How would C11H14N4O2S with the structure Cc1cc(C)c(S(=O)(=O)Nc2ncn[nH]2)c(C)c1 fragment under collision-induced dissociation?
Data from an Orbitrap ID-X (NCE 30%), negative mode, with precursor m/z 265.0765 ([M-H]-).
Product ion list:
strong (>30%): 183.0489
medium (5-30%): 265.0775 119.0869 63.9624
weak (<5%): 82.0285
